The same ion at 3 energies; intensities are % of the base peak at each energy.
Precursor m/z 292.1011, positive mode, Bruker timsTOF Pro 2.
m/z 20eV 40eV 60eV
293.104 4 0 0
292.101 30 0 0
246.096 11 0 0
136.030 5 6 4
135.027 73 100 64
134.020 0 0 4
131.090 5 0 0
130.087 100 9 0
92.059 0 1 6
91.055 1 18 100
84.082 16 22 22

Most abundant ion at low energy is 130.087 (C6H12NO2+); at high energy it is 91.055 (C7H7+).
1. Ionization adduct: [M+H]+
2. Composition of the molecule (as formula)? C15H17NO3S
3. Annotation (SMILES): O=C(O)C1CCCCN1C(=O)C1CSc2ccccc21
